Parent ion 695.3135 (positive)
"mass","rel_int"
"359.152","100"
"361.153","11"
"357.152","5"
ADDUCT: [2M+Na]+
FORMULA: C16H24N4O2S
RDBE: 7
INSTRUMENT: Bruker timsTOF Pro 2
COLLISION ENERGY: 20 eV
CCS: 257.4
